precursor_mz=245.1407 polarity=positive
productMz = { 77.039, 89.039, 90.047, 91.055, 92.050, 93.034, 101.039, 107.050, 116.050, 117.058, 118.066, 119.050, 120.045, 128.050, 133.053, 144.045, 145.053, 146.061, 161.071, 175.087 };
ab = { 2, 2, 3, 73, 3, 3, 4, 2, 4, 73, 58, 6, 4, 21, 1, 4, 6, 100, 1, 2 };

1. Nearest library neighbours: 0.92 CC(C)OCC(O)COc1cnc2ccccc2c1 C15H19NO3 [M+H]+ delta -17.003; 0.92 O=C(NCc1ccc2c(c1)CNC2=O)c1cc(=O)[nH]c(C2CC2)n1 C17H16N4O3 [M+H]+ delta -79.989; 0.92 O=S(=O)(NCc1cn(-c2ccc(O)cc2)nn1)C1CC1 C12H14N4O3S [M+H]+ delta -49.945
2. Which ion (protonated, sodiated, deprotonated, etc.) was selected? [M+H]+
3. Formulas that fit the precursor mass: C11H21N2O2P (-2.6 ppm), C12H21ClN2O (-3.3 ppm), C13H16N4O (+4.1 ppm), C13H24S2 (+6.1 ppm), C8H16F4N4 (+9.5 ppm); 10 CHNOPSFCl formulas within 10 ppm
4. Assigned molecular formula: C13H16N4O
5. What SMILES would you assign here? Oc1ccc(-n2cc(CNCC3CC3)nn2)cc1
6. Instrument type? Bruker timsTOF Pro 2
7. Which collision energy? 40 eV
8. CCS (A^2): 164.5
